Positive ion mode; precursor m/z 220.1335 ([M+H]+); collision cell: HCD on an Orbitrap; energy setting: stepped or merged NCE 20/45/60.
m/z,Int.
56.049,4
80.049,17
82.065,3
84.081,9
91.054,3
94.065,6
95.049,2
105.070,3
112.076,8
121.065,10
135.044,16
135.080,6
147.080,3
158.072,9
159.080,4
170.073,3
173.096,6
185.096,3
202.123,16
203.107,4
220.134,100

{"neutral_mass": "219.1259", "precursor_ion": "C13H18NO2+", "fragments": "202.123 C13H16NO+; 158.072 C11H10O+; 135.044 C8H7O2+; 121.065 C8H9O+; 80.049 C5H6N+", "neutral_losses": "H2O (water) to 202.123", "diagnostic_ions": "135.044 = methylenedioxybenzyl or methoxybenzoyl; 84.081 = tetrahydropyridinium (piperidine type)", "formula": "C13H17NO2", "rdbe": "6", "groups": "ketone; methoxy; secondary amine; benzene ring; piperidine", "smiles": "COc1ccc(C(=O)C2CCNCC2)cc1"}
